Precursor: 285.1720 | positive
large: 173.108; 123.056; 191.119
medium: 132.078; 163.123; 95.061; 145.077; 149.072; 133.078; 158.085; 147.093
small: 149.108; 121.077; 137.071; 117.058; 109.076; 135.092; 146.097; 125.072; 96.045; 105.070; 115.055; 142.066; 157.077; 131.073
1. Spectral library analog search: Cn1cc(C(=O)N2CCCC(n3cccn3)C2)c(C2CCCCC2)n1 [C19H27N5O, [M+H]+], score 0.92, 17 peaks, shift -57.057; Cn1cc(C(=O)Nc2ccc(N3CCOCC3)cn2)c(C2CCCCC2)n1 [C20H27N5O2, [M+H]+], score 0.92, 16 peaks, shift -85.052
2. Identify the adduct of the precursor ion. [M+H]+
3. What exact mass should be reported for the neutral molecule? 284.1637
4. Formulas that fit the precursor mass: C8H22ClFN8 (+2.6 ppm), C16H20N4O (+3.6 ppm), C12H26ClFN2O2 (-6.9 ppm), C9H17FN10 (+9.0 ppm); 16 CHNOPSFCl formulas within 10 ppm
5. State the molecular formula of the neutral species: C16H20N4O
6. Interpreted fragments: 191.119 C11H15N2O+; 173.108 C11H13N2+; 163.123 C10H15N2+; 123.056 C6H7N2O+; 95.061 C5H7N2+
7. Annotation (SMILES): Cn1cc(C(=O)Nc2ccncc2)c(C2CCCCC2)n1
8. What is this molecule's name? 3-cyclohexyl-1-methyl-N-(pyridin-4-yl)-1H-pyrazole-4-carboxamide
9. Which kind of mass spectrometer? Bruker timsTOF Pro 2
10. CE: 40 eV
